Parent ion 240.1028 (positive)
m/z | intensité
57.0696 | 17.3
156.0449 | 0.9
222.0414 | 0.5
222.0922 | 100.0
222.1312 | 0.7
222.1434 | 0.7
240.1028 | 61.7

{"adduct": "[M+H]+", "candidate_formulas": "C10H16F3NS (-0.1 ppm), C8H13N7S (+0.9 ppm), C12H14FNO3 (-1.0 ppm), C7H15ClFN5O (+2.5 ppm), C15H13NO2 (+3.7 ppm); 7 CHNOPSFCl formulas within 5 ppm", "formula": "C12H14FNO3", "fragments": "222.0922 C12H13FNO2+, 57.0696 C4H9+", "name": "5-(2,2-dimethylpropanamido)-2-fluorobenzoic acid", "smiles": "CC(C)(C)C(=O)Nc1ccc(F)c(C(=O)O)c1", "instrument": "Orbitrap ID-X", "collision_energy": "20% (normalized)"}
